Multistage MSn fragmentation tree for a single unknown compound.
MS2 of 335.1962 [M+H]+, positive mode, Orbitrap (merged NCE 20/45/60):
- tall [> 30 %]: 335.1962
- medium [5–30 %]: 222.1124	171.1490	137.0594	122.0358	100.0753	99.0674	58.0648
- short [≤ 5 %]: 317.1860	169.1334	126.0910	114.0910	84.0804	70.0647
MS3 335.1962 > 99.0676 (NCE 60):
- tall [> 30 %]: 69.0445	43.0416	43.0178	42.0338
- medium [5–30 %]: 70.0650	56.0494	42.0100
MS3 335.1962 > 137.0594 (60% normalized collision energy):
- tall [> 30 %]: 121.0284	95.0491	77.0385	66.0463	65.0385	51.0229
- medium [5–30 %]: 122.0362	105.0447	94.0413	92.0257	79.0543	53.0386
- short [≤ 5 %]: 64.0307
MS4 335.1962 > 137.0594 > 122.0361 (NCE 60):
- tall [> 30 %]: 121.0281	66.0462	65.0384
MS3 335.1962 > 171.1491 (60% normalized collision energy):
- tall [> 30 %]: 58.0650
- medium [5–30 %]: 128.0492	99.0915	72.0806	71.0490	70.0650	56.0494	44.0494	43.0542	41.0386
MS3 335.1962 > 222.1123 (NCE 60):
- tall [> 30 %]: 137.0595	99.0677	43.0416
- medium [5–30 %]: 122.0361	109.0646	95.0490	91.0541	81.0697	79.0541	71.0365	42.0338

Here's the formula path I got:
C18H27N2O4+ -(C13H18NO3)-> C5H9NO+
C18H27N2O4+ -(C10H18N2O2)-> C8H9O2+ -(CH3)-> C7H6O2+
C18H27N2O4+ -(C9H8O3)-> C9H19N2O+
C18H27N2O4+ -(C6H11NO)-> C12H16NO3+
Which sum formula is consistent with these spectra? C18H26N2O4. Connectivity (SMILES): COc1ccccc1OCC(=O)N1CCCN(C2CCOC2)CC1.
